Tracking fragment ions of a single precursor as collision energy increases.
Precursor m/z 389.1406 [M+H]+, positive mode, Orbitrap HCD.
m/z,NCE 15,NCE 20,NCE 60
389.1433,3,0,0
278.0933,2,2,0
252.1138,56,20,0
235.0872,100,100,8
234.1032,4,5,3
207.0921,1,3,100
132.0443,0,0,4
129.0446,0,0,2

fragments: 207.0921 C14H11N2+
formula: C22H17FN4O2
smiles: O=C(Nc1ccccc1F)NC1N=C(c2ccccc2)c2ccccc2NC1=O
